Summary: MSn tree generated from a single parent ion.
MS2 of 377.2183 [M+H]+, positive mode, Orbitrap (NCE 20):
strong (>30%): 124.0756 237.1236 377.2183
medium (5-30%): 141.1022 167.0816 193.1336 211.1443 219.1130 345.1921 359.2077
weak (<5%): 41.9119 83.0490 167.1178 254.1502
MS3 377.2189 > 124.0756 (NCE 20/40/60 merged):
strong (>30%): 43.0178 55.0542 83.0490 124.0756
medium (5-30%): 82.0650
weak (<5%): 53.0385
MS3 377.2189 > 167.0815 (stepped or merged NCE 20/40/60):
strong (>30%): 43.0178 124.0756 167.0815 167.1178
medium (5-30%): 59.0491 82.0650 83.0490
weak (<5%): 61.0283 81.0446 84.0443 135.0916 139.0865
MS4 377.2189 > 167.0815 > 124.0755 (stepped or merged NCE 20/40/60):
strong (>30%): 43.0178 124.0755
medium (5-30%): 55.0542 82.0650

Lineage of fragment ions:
C19H29N4O4+ -(C12H19N3O3)-> C7H10NO+
C19H29N4O4+ -(C11H18N2O2)-> C8H11N2O2+ -(CHNO)-> C7H10NO+
Anyone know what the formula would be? C19H28N4O4
Translate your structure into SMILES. c1(C)nc(CCNC(=O)c2c3c(nn2CCOC)C(C)OC(C)C3)c(C)o1
